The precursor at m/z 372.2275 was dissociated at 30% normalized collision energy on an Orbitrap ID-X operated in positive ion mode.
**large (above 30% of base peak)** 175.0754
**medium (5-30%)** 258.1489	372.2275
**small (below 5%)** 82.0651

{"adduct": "[M+H]+", "neutral_mass": "371.2209", "candidate_formulas": "C11H27F2N9O3 (-0.7 ppm), C21H29N3O3 (-1.8 ppm), C16H32F3N3OS (-4.3 ppm); 22 CHNOPSFCl formulas within 5 ppm", "formula": "C21H29N3O3", "fragments": "258.1489 C16H20NO2+; 175.0754 C11H11O2+; 82.0651 C5H8N+", "smiles": "CCN1CCN(C2CCN(C(=O)c3cccc(C4CCOC4)c3)CC2)C1=O"}
